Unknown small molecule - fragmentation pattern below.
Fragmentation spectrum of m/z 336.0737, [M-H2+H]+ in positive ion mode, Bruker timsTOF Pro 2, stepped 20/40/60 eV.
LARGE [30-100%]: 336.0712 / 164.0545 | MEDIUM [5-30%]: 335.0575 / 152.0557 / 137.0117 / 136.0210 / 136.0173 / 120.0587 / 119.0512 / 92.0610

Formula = C16H19NO3S2
Smiles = CS(=O)(=O)c1cccc(OCCN2CCc3sccc3C2)c1
